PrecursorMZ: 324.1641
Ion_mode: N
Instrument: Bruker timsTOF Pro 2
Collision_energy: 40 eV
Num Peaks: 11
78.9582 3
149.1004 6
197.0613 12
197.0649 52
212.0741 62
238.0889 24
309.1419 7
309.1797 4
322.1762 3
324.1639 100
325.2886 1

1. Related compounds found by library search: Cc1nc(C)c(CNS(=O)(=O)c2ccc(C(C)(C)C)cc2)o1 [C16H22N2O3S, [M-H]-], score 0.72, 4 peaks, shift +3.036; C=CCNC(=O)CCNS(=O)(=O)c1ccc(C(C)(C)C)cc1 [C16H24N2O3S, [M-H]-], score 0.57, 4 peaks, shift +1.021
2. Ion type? [M-H]-
3. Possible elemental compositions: C17H27NO3S (+0.7 ppm), C14H26ClF2N3O (-5.8 ppm), C13H27NO8 (-7.0 ppm); 25 CHNOPSFCl formulas within 10 ppm
4. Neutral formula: C17H27NO3S
5. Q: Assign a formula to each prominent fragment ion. 309.1419 C16H23NO3S-; 212.0741 C10H14NO2S-; 197.0649 C10H13O2S-
6. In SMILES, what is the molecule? CC(NS(=O)(=O)c1ccc(C(C)(C)C)cc1)C1CCOCC1
